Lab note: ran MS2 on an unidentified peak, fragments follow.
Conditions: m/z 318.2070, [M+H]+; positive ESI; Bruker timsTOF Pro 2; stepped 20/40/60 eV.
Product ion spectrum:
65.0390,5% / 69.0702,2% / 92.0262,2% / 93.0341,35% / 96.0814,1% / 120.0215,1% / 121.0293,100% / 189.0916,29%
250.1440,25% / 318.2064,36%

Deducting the [M+H]+ adduct from the precursor gives 318.2070 - 1.0073 = 317.1997 Da.
Formula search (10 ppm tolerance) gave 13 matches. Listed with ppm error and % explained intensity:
C12H27N7OS -0.2 ppm, 100%
C19H27NO3 +2.0 ppm, 100%
C14H28ClN5O +4.7 ppm, 82%
C13H28N5O2P +5.2 ppm, 35%
C12H24FN7O2 +6.8 ppm, 35%
Candidate C19H27NO3 preferred (+2.0 ppm, RDBE 7); candidates such as C12H27N7OS achieve the same coverage only with more heteroatom kinds.
Assign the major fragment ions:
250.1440 C14H20NO3+, loss of isoprene (C5H8)
189.0916 C12H13O2+, loss of C7H15NO
121.0293 C7H5O2+, loss of C12H23NO
93.0341 C6H5O+, loss of C13H23NO2
65.0390 C5H5+, loss of C14H23NO3
Bond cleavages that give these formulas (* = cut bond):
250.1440 *Oc1cccc(C(=O)N2CCC(COC)CC2)c1
189.0916 *C(=O)c1cccc(OCC=C(C)C)c1
121.0293 *Oc1cccc(C(*)=O)c1
93.0341 *Oc1cccc(*)c1
Identified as COCC1CCN(C(=O)c2cccc(OCC=C(C)C)c2)CC1 (molecular formula C19H27NO3).
